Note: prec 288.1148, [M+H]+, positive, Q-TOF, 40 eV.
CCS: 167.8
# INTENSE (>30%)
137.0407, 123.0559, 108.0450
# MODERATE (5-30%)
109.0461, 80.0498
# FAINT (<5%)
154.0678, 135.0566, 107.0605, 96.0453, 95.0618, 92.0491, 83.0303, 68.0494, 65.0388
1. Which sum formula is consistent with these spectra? C15H14FN3O2
2. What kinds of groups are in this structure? amide, benzene ring, pyrimidine, aryl fluoride
3. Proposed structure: Cc1ccc(F)c(C(=O)N2CCc3nc[nH]c(=O)c3C2)c1
